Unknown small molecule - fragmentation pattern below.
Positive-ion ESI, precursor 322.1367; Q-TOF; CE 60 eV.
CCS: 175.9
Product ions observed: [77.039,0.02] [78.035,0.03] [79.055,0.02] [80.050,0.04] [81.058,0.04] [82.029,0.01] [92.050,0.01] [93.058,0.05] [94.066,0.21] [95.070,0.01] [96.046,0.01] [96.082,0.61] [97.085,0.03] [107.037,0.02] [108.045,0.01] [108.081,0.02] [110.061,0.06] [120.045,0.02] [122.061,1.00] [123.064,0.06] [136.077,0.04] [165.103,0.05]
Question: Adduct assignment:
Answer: [M+H]+
Question: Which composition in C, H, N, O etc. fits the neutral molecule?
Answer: C16H17F2N3O2
Question: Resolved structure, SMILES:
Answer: O=C(CN1CCC(c2ncco2)CC1)Nc1cc(F)cc(F)c1
Question: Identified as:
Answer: N-(3,5-difluorophenyl)-2-[4-(1,3-oxazol-2-yl)piperidin-1-yl]acetamide
